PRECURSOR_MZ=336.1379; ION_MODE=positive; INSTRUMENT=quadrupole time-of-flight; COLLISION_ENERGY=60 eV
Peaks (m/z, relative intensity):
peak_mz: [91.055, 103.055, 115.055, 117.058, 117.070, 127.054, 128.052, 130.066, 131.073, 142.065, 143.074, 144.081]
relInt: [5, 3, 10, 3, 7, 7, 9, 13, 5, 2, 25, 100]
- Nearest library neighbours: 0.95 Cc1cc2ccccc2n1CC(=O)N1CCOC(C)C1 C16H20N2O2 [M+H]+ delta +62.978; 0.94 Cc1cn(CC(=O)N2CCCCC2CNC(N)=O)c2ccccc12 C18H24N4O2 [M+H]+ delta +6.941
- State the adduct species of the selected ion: [M+H]+
- Molecular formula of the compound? C16H21N3O3S
- Annotated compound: 1-(4-methanesulfonylpiperazin-1-yl)-2-(2-methyl-1H-indol-1-yl)ethan-1-one
- Structure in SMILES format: Cc1cc2ccccc2n1CC(=O)N1CCN(S(C)(=O)=O)CC1
